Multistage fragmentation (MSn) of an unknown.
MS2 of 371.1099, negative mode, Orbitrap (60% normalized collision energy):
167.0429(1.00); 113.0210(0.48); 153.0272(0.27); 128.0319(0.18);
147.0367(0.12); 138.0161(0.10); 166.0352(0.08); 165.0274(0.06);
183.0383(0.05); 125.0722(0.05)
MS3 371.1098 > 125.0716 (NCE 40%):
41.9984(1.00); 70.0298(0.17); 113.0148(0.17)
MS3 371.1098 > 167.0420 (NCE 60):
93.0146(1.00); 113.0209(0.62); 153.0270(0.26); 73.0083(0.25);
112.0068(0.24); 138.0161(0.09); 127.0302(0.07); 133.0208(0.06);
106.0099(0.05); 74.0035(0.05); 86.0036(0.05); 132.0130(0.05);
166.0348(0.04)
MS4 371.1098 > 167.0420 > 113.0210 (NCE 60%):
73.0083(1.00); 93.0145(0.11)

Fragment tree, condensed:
C16H18ClF2N4O2- -(C10H9ClF2N2O)-> C6H9N2O-
C16H18ClF2N4O2- -(C8H13ClN2O2)-> C8H5F2N2- -(C2H2N2)-> C6H3F2-
- Selected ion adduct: [M+Cl]-
- Molecular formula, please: C16H18F2N4O2
- Deduced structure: CC(=O)N1CCC(NC(=O)Cn2cnc3cc(F)c(F)cc32)CC1
